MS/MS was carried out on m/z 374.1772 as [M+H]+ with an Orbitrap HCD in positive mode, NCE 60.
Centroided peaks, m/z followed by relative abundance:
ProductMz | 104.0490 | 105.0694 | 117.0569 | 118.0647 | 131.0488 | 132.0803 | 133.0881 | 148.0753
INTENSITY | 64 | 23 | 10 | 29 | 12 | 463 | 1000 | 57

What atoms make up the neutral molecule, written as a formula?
C21H27NO3S
Output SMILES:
c1(C)cc(OCC)c(S(=O)(=O)N2CCCc3ccccc32)cc1C(C)C
What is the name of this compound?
2-(3,4-dihydro-1(2H)-quinolinylsulfonyl)-4-isopropyl-5-methylphenyl ethyl ether
